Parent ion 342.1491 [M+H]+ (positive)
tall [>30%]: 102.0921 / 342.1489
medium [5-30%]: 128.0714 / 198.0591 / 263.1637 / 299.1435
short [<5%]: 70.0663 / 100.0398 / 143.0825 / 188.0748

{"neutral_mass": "341.1409", "formula": "C15H23N3O4S", "precursor_ion": "C15H24N3O4S+", "fragments": "263.1637 C14H21N3O2+, 198.0591 C9H12NO2S+, 128.0714 C6H10NO2+, 102.0921 C5H12NO+, 100.0398 C4H6NO2+, 70.0663 C4H8N+", "rdbe": "6", "groups": "methoxy; aniline nitrogen; sulfonamide; urea; benzene ring; pyrrolidine", "smiles": "N(Cc1cccc(N(C)S(C)(=O)=O)c1)C(=O)N1CCC(OC)C1", "instrument": "Bruker timsTOF Pro 2", "collision_energy": "20 eV", "ccs": "173.5"}
